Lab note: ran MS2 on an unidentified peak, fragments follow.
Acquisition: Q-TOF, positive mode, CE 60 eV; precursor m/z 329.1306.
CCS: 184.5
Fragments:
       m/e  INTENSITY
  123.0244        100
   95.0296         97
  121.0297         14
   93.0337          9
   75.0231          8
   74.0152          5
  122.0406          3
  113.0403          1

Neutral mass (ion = [M+H]+): 329.1306 - 1.0073 = 328.1233 Da.
Accurate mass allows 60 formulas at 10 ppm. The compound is C18H17FN2O3 (+3.1 ppm, 11 rings plus double bonds).
Fragments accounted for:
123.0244 C7H4FO+, loss of C11H14N2O2
95.0296 C6H4F+, loss of C12H14N2O3
75.0231 C6H3+, loss of C12H15FN2O3
74.0152 C6H2+, loss of C12H16FN2O3
Everything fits O=C(Nc1ccc(C(=O)N2CCOCC2)cc1)c1cccc(F)c1, a C18H17FN2O3 molecule.
